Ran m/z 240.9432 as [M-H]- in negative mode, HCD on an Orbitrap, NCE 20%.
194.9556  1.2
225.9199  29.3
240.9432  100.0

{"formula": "C8H7BrN2S", "precursor_ion": "C8H6BrN2S-", "smiles": "CSc1nc2ccc(Br)cc2[nH]1", "name": "6-bromo-2-methylsulfanyl-1H-benzimidazole"}
